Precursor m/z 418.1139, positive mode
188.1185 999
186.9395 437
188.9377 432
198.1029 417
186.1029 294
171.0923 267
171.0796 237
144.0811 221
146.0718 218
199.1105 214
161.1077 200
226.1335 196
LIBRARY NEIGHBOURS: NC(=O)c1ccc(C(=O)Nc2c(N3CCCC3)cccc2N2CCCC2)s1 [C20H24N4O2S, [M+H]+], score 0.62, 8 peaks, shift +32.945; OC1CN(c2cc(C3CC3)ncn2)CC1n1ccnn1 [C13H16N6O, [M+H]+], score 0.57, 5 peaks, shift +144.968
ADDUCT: [M+H]+
FORMULA: C20H24BrN3O2
FRAGMENTS: 198.1029 C12H12N3+, 188.1185 C11H14N3+, 186.9395 C6H4BrO2+, 186.1029 C11H12N3+, 171.0923 C11H11N2+
SMILES: Cc1cc(Br)oc1C(=O)Nc1c(N2CCCC2)cccc1N1CCCC1
INSTRUMENT: Bruker timsTOF Pro 2
COLLISION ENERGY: 60 eV
CCS: 189.3
